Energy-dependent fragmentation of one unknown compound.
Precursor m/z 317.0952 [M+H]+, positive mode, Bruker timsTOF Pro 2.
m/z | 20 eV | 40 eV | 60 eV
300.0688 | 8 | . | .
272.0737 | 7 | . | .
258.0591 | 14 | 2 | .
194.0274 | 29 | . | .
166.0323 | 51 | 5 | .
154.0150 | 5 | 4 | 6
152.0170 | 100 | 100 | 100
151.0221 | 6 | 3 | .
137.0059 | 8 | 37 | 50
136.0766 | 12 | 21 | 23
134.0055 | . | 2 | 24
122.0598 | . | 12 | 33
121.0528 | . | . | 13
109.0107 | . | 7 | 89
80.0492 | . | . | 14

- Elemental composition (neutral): C16H16N2O3S
- Structure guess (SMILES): COc1ccc(NC(=O)c2ccccc2SCC(N)=O)cc1
- Name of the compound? 2-[(carbamoylmethyl)sulfanyl]-N-(4-methoxyphenyl)benzamide
